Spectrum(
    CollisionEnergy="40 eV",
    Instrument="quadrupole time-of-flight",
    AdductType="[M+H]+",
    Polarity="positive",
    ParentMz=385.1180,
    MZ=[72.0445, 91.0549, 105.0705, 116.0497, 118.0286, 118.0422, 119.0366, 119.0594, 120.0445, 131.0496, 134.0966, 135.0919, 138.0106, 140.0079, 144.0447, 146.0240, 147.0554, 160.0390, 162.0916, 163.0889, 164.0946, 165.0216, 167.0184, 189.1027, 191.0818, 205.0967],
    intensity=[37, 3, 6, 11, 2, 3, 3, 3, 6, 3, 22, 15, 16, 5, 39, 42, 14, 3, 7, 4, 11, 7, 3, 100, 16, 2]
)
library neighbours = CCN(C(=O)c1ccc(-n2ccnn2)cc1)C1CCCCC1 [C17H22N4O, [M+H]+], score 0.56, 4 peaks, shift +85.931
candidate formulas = C13H14F2N8O4 (+0.3 ppm), C18H17ClN6O2 (+1.5 ppm), C13H22F5O5P (-4.6 ppm); 157 CHNOPSFCl formulas within 10 ppm
formula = C18H17ClN6O2
fragments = 191.0818 C10H11N2O2+, 189.1027 C11H13N2O+, 146.0240 C8H4NO2+, 144.0447 C9H6NO+, 72.0445 C3H6NO+
smiles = CN(C)C(=O)c1ccc(NC(=O)Cn2nnc(-c3cccc(Cl)c3)n2)cc1
